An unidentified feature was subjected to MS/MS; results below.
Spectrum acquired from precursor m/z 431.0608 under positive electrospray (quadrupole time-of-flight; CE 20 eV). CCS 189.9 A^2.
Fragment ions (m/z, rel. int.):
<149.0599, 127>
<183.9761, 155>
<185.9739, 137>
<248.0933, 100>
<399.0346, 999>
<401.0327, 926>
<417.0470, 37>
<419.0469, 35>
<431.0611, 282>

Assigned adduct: [M+H]+. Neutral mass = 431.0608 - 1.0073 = 430.0535 Da.
The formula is C20H19BrN2O4 (+1.6 ppm, RDBE 12).
Fragment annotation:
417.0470 C19H18BrN2O4+, loss of CH2
399.0346 C19H16BrN2O3+, loss of methanol (CH4O)
248.0933 C13H14NO4+, loss of C7H6BrN
183.9761 C7H7BrN+, loss of C13H13NO4
149.0599 C9H9O2+, loss of C11H11BrN2O2
Which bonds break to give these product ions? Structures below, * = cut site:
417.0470 *OC(=O)c1ccc(CNC(=O)C2CC(=O)N(c3ccc(Br)cc3)C2)cc1
399.0346 *C(=O)c1ccc(CNC(=O)C2CC(=O)N(c3ccc(Br)cc3)C2)cc1
248.0933 *C(=O)CC(*)C(=O)NCc1ccc(C(=O)OC)cc1
183.9761 *CN(*)c1ccc(Br)cc1
The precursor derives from methyl 4-({[1-(4-bromophenyl)-5-oxopyrrolidin-3-yl]formamido}methyl)benzoate (C20H19BrN2O4), SMILES COC(=O)c1ccc(CNC(=O)C2CC(=O)N(c3ccc(Br)cc3)C2)cc1.
